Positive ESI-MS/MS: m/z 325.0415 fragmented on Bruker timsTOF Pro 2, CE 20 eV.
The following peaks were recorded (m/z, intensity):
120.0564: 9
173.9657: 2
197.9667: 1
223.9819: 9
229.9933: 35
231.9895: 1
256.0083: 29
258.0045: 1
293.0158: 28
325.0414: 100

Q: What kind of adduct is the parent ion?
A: [M+H]+
Q: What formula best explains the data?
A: C11H13BrN6O
Q: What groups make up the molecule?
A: methoxy; aniline nitrogen; pyrrolidine; pyrimidine; aryl bromide
Q: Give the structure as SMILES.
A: COC1CC(c2ncn[nH]2)N(c2ncc(Br)cn2)C1
